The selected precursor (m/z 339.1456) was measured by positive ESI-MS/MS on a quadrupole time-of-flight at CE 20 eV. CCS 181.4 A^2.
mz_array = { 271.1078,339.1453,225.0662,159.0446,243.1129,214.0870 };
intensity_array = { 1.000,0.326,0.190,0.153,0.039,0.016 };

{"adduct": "[M+H]+", "formula": "C18H18N4O3", "groups": "amide; lactam; benzene ring; piperazine; furan; pyrazole", "smiles": "CC1CN(C(=O)c2oc3ccccc3c2Cn2cccn2)CC(=O)N1", "name": "6-methyl-4-{3-[(1H-pyrazol-1-yl)methyl]-1-benzofuran-2-carbonyl}piperazin-2-one"}
